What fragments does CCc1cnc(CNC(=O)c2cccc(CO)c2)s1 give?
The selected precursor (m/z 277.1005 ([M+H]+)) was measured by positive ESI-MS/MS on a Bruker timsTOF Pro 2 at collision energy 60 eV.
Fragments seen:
Large (>30%) at m/z 89.0392 [C7H5+].
Medium (5-30%) at m/z 77.0391 [C6H5+] / 135.0448 [C8H7O2+].
Small (<5%) at m/z 107.0496 [C7H7O+].
